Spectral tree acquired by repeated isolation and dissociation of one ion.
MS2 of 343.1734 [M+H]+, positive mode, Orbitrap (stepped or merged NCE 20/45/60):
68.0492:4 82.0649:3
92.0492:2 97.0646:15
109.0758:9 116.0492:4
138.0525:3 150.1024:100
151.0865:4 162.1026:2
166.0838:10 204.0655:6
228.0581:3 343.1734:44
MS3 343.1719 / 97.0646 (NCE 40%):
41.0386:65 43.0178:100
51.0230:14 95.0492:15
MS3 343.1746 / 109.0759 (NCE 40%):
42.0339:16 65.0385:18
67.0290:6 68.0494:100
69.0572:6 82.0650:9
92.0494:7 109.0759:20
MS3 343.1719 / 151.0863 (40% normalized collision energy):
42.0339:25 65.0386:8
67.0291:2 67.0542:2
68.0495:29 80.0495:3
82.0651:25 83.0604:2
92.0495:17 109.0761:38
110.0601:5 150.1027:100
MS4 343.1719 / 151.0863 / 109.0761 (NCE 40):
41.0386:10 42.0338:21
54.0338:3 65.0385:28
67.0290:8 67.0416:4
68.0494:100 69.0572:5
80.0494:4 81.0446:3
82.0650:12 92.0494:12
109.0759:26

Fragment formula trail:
C16H22F3N4O+, minus C10H13F3N4 gives C6H9O+
C16H22F3N4O+, minus C10H13F3N2O gives C6H9N2+
Q: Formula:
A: C16H21F3N4O
Q: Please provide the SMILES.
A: Cc1nc(NC(=O)C2CCCN(CC(F)(F)F)C2)cc(C2CC2)n1
